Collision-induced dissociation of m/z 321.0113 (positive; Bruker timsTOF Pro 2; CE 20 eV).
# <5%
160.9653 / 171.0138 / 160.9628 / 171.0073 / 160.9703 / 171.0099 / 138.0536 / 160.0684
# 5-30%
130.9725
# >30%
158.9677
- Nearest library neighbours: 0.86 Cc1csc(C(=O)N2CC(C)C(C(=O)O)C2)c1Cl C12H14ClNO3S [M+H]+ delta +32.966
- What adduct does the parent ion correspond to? [M+H]+
- Candidate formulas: C12H8N4O3S2 (+0.8 ppm), C10H13N2O4PS2 (-4.4 ppm), C13H6F5O2P (+4.6 ppm), C8H14ClFN2O4S2 (-8.5 ppm), C8H5F5N2O6 (-8.6 ppm); 97 CHNOPSFCl formulas within 10 ppm
- Neutral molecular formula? C12H8N4O3S2
- Which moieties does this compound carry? thioether; benzene ring
- Elucidated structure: c1nnc(SCc2nc(-c3ccc4c(c3)OCO4)no2)s1
- Library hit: 3-(1,3-dioxaindan-5-yl)-5-[(1,3,4-thiadiazol-2-ylsulfanyl)methyl]-1,2,4-oxadiazole
